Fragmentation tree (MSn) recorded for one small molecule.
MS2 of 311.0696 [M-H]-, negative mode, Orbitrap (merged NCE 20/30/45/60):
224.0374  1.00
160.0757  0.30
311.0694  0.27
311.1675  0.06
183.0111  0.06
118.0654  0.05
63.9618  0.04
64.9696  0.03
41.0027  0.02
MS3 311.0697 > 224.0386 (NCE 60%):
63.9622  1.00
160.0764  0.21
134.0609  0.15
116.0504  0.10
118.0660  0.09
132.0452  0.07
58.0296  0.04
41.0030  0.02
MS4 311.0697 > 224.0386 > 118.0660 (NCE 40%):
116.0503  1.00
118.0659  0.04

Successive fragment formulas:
C13H15N2O5S- -(C3H5NO2)-> C10H10NO3S- -(C2H2O3S)-> C8H8N-
formula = C13H16N2O5S
smiles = O=S(=O)(c1ccc2c(c1)N(C(C)=O)CC2)N(C)CC(=O)O
